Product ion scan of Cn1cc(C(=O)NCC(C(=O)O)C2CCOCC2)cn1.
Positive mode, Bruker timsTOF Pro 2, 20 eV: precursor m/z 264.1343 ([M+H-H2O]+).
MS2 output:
large (over 30%)	109.0395
medium (5 to 30%)	126.0639 95.0499 139.0763 95.0461 149.1075
Ion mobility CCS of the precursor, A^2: 162.3
